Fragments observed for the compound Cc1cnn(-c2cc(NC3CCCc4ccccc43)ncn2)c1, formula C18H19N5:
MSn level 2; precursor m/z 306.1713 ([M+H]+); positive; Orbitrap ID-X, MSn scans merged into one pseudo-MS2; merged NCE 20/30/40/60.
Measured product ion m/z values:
major (>30%): 176.0930 [C8H10N5+], 131.0853 [C10H11+], 91.0541 [C7H7+]
moderate (5-30%): 67.0290 [C3H3N2+], 306.1712 [C18H20N5+], 83.0602 [C4H7N2+], 105.0446 [C6H5N2+], 132.0555 [C7H6N3+], 65.0385, 95.0478 [C4H5N3+], 94.0650, 115.0541 [C9H7+]
